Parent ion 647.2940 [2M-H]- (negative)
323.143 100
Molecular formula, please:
C16H24N2O3S
Major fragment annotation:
323.143 C16H23N2O3S-
What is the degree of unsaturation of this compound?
6
Instrument:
Bruker timsTOF Pro 2
Collision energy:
20 eV
Collision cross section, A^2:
246.7
